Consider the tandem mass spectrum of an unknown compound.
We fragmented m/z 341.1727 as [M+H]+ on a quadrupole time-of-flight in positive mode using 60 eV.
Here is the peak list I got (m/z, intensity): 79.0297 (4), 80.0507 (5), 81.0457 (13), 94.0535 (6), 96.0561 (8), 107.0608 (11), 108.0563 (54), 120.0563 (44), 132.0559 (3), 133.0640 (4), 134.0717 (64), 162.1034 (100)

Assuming [M+H]+, subtracting the adduct gives 341.1727 - 1.0073 = 340.1654 Da for the neutral.
Taking C17H20N6O2 from the 50 candidates at 10 ppm (+1.9 ppm error, RDBE 11).
Reading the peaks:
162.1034 C9H12N3+, loss of C8H9N3O2
134.0717 C7H8N3+, loss of C10H13N3O2
120.0563 C6H6N3+, loss of C11H15N3O2
108.0563 C5H6N3+, loss of C12H15N3O2
107.0608 C6H7N2+, loss of C11H14N4O2
96.0561 C4H6N3+, loss of C13H15N3O2
81.0457 C4H5N2+, loss of C13H16N4O2
80.0507 C5H6N+, loss of C12H15N5O2
79.0297 C4H3N2+, loss of C13H18N4O2
The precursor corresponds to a C17H20N6O2 species with structure CN(Cc1nc(-c2ccoc2)no1)C1CCCN(c2cccnn2)C1.
